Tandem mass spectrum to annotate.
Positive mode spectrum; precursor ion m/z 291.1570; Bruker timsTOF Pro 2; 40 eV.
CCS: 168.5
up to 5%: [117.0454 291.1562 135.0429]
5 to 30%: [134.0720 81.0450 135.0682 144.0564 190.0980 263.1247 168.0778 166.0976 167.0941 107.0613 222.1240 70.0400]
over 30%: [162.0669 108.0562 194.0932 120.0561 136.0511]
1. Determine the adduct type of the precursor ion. [M+H]+
2. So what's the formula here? C13H18N6O2
3. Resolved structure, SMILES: CCOc1cncc(N2CC(OC)CC2c2ncn[nH]2)n1
